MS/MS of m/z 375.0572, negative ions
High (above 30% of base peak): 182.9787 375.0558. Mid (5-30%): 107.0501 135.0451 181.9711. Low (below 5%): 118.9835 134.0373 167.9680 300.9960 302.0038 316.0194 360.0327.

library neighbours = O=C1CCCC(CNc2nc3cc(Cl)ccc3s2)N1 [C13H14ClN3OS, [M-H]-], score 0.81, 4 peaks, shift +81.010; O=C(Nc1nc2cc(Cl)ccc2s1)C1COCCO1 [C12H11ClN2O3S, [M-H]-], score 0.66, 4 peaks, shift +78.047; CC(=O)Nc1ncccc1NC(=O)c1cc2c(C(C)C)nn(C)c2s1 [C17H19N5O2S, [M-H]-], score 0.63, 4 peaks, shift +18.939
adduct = [M-H]-
neutral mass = 376.0648
formula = C18H17ClN2O3S
fragments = 182.9787 C7H4ClN2S-, 181.9711 C7H3ClN2S-, 167.9680 C7H3ClNS-, 135.0451 C8H7O2-, 107.0501 C7H7O-
smiles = COc1ccc(CCC(=O)Nc2nc3ccc(Cl)cc3s2)cc1OC
instrument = Orbitrap ID-X, MSn scans merged into one pseudo-MS2
collision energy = stepped or merged NCE 20/40/45/60
